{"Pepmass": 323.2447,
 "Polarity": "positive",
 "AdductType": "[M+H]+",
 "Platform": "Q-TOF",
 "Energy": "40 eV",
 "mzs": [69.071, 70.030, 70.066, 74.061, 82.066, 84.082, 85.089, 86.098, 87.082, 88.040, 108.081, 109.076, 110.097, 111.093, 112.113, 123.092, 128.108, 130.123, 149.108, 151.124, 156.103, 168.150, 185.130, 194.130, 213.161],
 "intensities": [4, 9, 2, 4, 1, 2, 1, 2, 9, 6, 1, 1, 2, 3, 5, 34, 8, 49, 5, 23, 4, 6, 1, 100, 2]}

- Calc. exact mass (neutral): 322.2369
- State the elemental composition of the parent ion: C17H31N4O2+
- Base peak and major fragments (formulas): 194.130 C10H16N3O+, 151.124 C9H15N2+, 130.123 C7H16NO+, 123.092 C7H11N2+, 87.082 C5H11O+
- The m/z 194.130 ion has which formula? C10H16N3O+
- The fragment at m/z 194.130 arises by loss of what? C7H15NO
- Chemical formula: C17H30N4O2
- Total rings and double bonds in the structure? 5
- Can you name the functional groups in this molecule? urea, morpholine, pyrazole
- Write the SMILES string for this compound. n1(C)nc(C)c(CCCNC(=O)N2CCOC(C)(CC)C2)c1C
- Assigned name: 2-ethyl-2-methyl-N-[3-(1,3,5-trimethyl-1H-pyrazol-4-yl)propyl]morpholine-4-carboxamide
